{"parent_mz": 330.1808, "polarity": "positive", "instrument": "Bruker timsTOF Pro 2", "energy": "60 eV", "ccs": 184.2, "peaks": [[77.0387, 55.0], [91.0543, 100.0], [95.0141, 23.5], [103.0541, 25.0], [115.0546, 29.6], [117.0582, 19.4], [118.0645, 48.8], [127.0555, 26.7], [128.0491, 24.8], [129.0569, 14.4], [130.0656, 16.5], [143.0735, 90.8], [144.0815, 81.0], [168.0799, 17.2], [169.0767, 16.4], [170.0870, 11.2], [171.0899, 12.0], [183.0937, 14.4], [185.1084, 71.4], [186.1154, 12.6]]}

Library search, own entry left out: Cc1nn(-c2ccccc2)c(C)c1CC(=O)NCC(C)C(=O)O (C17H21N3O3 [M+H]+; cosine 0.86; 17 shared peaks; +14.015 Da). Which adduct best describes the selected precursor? [M+H]+. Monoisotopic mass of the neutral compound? 329.1739. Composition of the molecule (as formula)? C18H23N3O3. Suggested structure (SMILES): COc1ccccc1COC1CCN(C(=O)c2cn[nH]c2C)CC1.
